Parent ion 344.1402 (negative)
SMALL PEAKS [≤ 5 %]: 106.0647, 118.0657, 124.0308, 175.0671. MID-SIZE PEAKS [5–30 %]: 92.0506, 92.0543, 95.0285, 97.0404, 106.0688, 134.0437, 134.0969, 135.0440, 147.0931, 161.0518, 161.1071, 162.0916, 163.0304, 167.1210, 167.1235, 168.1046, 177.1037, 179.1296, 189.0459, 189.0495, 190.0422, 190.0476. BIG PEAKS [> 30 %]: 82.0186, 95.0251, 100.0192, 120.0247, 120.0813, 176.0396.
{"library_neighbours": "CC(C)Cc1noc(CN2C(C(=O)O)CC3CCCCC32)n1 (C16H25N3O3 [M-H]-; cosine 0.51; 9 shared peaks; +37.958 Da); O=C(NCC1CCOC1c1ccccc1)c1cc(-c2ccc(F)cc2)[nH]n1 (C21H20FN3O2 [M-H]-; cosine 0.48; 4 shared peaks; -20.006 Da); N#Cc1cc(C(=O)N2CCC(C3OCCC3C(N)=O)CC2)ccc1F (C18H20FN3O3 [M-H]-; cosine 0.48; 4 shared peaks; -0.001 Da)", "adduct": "[M-H]-", "neutral_mass": "345.1489", "formula": "C18H20FN3O3", "fragments": "176.0396 C9H5FN2O-, 120.0813 C8H10N-, 92.0506 C6H6N-", "groups": "carboxylic acid; tertiary amine; benzene ring; pyrrolidine; aryl fluoride", "name": "1-{[3-(4-fluorophenyl)-1,2,4-oxadiazol-5-yl]methyl}-octahydro-1H-indole-2-carboxylic acid", "smiles": "O=C(O)C1CC2CCCCC2N1Cc1nc(-c2ccc(F)cc2)no1", "instrument": "Bruker timsTOF Pro 2", "collision_energy": "60 eV", "ccs": "190.1"}
